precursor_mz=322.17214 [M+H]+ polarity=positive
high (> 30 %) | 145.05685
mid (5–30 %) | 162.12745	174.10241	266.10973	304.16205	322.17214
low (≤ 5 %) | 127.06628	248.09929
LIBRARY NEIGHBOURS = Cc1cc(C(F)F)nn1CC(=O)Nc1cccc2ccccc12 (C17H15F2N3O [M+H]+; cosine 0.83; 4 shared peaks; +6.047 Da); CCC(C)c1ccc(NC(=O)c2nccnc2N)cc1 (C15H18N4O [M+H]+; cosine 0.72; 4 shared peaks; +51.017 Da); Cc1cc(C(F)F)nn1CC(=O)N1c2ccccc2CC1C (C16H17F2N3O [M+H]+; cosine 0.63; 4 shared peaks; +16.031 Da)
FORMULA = C17H21F2N3O
FRAGMENTS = 304.16205 C17H20F2N3+, 266.10973 C13H14F2N3O+, 248.09929 C13H12F2N3+, 162.12745 C11H16N+, 145.05685 C6H7F2N2+
SMILES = CCC(C)c1ccc(NC(=O)Cn2nc(C(F)F)cc2C)cc1
INSTRUMENT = Orbitrap ID-X
COLLISION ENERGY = NCE 30%
